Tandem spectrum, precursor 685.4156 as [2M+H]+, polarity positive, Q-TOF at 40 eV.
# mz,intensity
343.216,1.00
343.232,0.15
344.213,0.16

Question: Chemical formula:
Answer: C19H26N4O2
Question: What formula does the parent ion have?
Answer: C38H53N8O4+
